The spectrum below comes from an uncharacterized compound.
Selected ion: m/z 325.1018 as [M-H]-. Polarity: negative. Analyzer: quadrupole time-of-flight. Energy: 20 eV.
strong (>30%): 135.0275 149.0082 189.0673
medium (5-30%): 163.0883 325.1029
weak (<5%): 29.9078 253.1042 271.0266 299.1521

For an [M-H]- ion, the uncharged species has mass 325.1018 + 1.0073 = 326.1091 Da.
64 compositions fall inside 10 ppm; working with C18H18N2O2S (+0.5 ppm; RDBE 11).
Proposed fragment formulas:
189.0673 C10H9N2O2-, loss of C8H8S
163.0883 C9H11N2O-, loss of C9H6OS
149.0082 C8H5OS-, loss of C10H12N2O
135.0275 C8H7S-, loss of C10H10N2O2
Structural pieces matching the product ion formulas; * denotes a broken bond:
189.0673 *C(=O)Nc1ccc(NC(=O)CC)cc1
163.0883 *Nc1ccc(NC(=O)CC)cc1
135.0275 *C1CSc2ccccc21
Annotated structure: N-(4-propanamidophenyl)-2,3-dihydro-1-benzothiophene-3-carboxamide (C18H18N2O2S), CCC(=O)Nc1ccc(NC(=O)C2CSc3ccccc32)cc1
